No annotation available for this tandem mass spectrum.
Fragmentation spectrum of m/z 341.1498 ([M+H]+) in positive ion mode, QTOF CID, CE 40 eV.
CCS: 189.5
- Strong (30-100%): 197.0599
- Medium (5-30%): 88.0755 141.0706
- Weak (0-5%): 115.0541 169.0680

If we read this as [M+H]+, the neutral should be 341.1498 - 1.0073 = 340.1425 Da.
Neutral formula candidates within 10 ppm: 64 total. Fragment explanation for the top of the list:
C19H20N2O4 +0.6 ppm, 99%
C12H20N8O2S -1.4 ppm, 100%
C9H18F2N8O4 +1.8 ppm, 99%
C12H17FN8O3 +5.2 ppm, 99%
C10H19F3N8S +5.8 ppm, 99%
Candidate C19H20N2O4 preferred (+0.6 ppm, RDBE 11); candidates such as C12H20N8O2S achieve the same coverage only with more heteroatom kinds.
Fragment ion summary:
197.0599 C13H9O2+, loss of C6H12N2O2
141.0706 C11H9+, loss of C8H12N2O4
88.0755 C4H10NO+, loss of C15H11NO3
Each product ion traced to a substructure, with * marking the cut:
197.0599 *C(=O)c1ccc(Oc2ccccc2)cc1
88.0755 *N1CCOCC1
Conclusion: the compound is O=C(NCC(=O)N1CCOCC1)c1ccc(Oc2ccccc2)cc1, formula C19H20N2O4.
